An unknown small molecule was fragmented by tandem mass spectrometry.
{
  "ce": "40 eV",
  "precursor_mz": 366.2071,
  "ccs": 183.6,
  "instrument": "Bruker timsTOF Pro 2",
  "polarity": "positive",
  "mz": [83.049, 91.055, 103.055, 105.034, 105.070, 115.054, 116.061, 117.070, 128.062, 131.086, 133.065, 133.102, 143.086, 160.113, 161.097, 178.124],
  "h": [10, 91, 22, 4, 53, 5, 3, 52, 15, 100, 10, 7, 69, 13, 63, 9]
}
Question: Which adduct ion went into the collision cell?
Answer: [M+H]+
Question: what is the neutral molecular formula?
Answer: C23H27NO3
Question: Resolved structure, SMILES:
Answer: CC1CN(C(=O)C2(c3ccccc3)CCOCC2)CC(c2ccccc2)O1
Question: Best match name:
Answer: 2-methyl-6-phenyl-4-(4-phenyloxane-4-carbonyl)morpholine
